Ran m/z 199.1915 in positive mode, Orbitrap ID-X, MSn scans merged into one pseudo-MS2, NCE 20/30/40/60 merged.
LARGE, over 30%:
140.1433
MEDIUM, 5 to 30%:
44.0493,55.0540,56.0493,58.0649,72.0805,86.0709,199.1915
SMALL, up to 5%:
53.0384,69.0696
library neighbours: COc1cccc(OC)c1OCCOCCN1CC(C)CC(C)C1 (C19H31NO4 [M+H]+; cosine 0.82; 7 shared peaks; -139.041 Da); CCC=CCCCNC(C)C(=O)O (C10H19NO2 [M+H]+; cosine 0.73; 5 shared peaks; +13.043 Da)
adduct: [M+H]+
formula: C10H22N4
fragments: 140.1433 C9H18N+, 86.0709 C3H8N3+, 72.0805 C4H10N+, 55.0540 C4H7+, 44.0493 C2H6N+
rdbe: 2
class: Organic nitrogen compounds > Organonitrogen compounds > Guanidines
groups: tertiary amine; guanidine; long alkyl chain
name: guanethidine sulfate
smiles: NC(N)=NCCN1CCCCCCC1
